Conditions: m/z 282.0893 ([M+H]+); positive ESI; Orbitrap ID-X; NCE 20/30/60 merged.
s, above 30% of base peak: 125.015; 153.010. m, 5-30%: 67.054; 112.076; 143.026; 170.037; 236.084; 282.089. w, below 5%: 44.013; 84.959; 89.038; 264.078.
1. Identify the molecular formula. C14H16ClNO3
2. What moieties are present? carboxylic acid; amide; benzene ring; aryl chloride
3. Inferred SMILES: Cc1ccc(C(=O)NC2CCC(C(=O)O)C2)cc1Cl
